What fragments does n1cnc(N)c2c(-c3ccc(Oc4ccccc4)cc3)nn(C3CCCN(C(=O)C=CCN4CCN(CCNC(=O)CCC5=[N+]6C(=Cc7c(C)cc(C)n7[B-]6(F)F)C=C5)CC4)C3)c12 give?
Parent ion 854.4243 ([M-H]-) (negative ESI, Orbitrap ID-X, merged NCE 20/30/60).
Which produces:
strong (>30%): 207.1093 249.1070 275.0931 814.4097 [C46H49BN11O3-]
medium (5-30%): 245.1067 [C13H12BF2N2-] 246.1136 302.1031 385.1766 834.4181 [C46H50BFN11O3-] 854.4244 [C46H51BF2N11O3-]
